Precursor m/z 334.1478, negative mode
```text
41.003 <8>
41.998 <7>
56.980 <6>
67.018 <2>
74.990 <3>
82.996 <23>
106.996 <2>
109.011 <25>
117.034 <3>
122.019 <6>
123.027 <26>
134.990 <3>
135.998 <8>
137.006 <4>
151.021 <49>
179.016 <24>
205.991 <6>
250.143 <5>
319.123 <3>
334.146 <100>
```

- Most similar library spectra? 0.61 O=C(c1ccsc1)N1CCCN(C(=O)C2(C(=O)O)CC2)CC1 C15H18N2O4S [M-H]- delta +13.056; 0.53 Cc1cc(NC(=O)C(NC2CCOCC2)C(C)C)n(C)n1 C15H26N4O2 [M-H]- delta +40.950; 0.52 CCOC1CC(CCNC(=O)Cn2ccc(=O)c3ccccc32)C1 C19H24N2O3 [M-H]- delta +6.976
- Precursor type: [M-H]-
- Formula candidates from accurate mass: C18H25NO3S (-1.3 ppm), C18H23ClFN3 (-4.1 ppm), C10H24ClF2N5O3 (+4.5 ppm), C15H26FNO4S (-4.7 ppm); 18 CHNOPSFCl formulas within 5 ppm
- Which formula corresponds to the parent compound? C18H25NO3S
- Can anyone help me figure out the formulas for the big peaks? 179.016 C9H7O2S-; 151.021 C8H7OS-; 135.998 C7H4OS-; 123.027 C7H7S-; 109.011 C6H5S-; 82.996 C4H3S-; 41.998 CNO-; 41.003 C2HO-
- What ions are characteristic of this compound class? 41.998 = cyanate
- Detected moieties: lactam; ketone; thiophene
- Suggested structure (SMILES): CCCCC(CC)CN1C(=O)C(O)=C(C(C)=O)C1c1cccs1
- Which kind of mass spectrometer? Orbitrap ID-X, MSn scans merged into one pseudo-MS2
- Energy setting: stepped or merged NCE 20/40/45/60
